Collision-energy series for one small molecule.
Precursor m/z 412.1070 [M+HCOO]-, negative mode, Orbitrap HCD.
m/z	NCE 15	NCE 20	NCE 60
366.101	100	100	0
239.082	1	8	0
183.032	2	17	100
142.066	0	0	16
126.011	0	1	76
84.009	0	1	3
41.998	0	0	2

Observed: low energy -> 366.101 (C20H17ClN3O2-) base peak; high energy -> 183.032 (C8H8ClN2O-) base peak.
FRAGMENTS	366.101 C20H17ClN3O2-, 183.032 C8H8ClN2O-, 142.066 C10H8N-, 126.011 C6H5ClN-
FORMULA	C20H18ClN3O2
SMILES	O=C(CCc1ccc2ccccc2n1)NCC(=O)Nc1ccc(Cl)cc1
